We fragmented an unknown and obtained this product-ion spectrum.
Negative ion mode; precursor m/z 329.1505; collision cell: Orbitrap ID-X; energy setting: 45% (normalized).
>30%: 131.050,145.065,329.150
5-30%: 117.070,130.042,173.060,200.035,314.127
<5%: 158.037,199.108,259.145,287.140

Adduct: [M-H]-
Formula: C18H22N2O4
Smiles: CC(=O)C1=C(O)C(=O)N(CCN2CCOCC2)C1c1ccccc1
